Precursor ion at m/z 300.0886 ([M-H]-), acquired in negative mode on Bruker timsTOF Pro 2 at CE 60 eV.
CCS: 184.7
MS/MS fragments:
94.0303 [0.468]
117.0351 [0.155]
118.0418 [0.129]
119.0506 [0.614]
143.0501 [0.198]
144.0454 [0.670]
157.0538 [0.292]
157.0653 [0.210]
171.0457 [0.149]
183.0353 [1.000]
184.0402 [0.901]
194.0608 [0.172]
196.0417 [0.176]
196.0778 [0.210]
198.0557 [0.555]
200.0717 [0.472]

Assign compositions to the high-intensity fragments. 200.0717 C12H10NO2-, 198.0557 C12H8NO2-, 196.0778 C13H10NO-, 157.0538 C10H7NO-, 144.0454 C9H6NO-, 143.0501 C10H7O-, 119.0506 C8H7O-, 94.0303 C5H4NO-. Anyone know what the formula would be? C16H15NO5. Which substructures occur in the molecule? carboxylic acid; amide; benzene ring; furan. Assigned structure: Cc1oc(CNC(=O)c2ccc3c(c2)CCO3)cc1C(=O)O.
